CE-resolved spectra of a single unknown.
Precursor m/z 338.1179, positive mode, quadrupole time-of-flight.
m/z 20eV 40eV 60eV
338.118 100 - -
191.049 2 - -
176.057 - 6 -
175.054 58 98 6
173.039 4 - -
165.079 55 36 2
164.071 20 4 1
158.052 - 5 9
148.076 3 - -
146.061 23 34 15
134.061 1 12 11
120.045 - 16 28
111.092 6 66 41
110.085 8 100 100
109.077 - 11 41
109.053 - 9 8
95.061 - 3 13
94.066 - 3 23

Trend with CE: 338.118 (C15H20N3O4S+) dominant early, 110.085 (C6H10N2+) dominant late.
adduct: [M+H]+
fragments: 165.079 C9H11NO2+, 164.071 C9H10NO2+, 146.061 C9H8NO+, 134.061 C8H8NO+, 120.045 C7H6NO+, 111.092 C6H11N2+, 110.085 C6H10N2+, 109.077 C6H9N2+
formula: C15H19N3O4S
smiles: Cc1nn(C)c(C)c1S(=O)(=O)N1CC(CO)Oc2ccccc21
